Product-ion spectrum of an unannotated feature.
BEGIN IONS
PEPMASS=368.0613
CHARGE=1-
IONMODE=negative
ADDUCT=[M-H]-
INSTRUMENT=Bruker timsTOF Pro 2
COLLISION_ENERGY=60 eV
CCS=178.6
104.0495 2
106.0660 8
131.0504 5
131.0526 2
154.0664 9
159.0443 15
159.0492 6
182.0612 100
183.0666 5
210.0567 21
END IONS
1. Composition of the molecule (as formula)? C16H16FNO6S
2. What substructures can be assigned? carboxylic acid; methoxy; aniline nitrogen; sulfonamide; benzene ring; aryl fluoride
3. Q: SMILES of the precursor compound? COc1cc(F)c(S(=O)(=O)Nc2ccc(C)cc2C(=O)O)cc1OC
